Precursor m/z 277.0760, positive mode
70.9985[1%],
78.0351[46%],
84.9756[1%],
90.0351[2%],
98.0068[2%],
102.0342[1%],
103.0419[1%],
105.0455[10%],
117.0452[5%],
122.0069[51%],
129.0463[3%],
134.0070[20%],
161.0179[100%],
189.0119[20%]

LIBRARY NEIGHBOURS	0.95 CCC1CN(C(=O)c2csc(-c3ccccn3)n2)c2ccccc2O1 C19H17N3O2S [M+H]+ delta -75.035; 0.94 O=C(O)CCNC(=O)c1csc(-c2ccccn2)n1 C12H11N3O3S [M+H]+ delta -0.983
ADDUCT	[M+H]+
CANDIDATE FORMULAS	C9H13FN4O3S (-1.9 ppm), C12H12N4O2S (+2.3 ppm), C11H16O6S (+7.1 ppm); 41 CHNOPSFCl formulas within 10 ppm
FORMULA	C12H12N4O2S
PRECURSOR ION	C12H13N4O2S+
FRAGMENTS	189.0119 C9H5N2OS+; 161.0179 C8H5N2S+; 78.0351 C5H4N+
GROUPS	amide; pyridine; thiazole
SMILES	CNC(=O)CNC(=O)c1csc(-c2ccccn2)n1
INSTRUMENT	Bruker timsTOF Pro 2
COLLISION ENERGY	60 eV
CCS	156.6
